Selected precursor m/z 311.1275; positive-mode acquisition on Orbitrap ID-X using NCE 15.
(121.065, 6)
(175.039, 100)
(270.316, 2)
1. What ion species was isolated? [M+H]+
2. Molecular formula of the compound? C19H18O4
3. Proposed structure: COc1c(C(=O)CC(OC)c2ccccc2)ccc2occc12
4. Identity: Ovalitenin B
5. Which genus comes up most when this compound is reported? Pongamia
